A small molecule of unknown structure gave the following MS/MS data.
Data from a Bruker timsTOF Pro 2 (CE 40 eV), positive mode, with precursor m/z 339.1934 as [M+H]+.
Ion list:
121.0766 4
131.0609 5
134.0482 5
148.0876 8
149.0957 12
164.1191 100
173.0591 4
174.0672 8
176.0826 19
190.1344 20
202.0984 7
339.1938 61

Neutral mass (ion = [M+H]+): 339.1934 - 1.0073 = 338.1861 Da.
Searched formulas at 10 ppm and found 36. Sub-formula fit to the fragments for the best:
C15H23FN6O2 -1.6 ppm, 100%
C18H22N6O +1.8 ppm, 100%
C16H27N4O2P -3.1 ppm, 100%
Tied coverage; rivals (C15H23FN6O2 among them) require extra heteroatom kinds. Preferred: C18H22N6O, +1.8 ppm, RDBE 11.
With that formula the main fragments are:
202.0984 C11H12N3O+, loss of C7H11N3
190.1344 C11H16N3+, loss of C7H7N3O
176.0826 C9H10N3O+, loss of C9H13N3
174.0672 C9H8N3O+, loss of C9H15N3
164.1191 C9H14N3+, loss of C9H9N3O
148.0876 C8H10N3+, loss of C10H13N3O
131.0609 C8H7N2+, loss of C10H16N4O
The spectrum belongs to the C18H22N6O compound CC(C)c1nccc(N2CCN(c3cccc4[nH]c(=O)[nH]c34)CC2)n1.
